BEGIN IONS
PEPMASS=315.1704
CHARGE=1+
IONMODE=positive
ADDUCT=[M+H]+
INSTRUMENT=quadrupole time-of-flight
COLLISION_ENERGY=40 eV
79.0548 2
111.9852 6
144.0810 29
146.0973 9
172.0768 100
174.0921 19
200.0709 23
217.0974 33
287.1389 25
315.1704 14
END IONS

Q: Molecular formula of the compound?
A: C18H22N2O3
Q: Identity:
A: N-(1-cyclobutyl-2-hydroxyethyl)-1,3-dimethyl-2-oxo-1,2-dihydroquinoline-4-carboxamide
Q: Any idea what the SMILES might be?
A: Cc1c(C(=O)NC(CO)C2CCC2)c2ccccc2n(C)c1=O
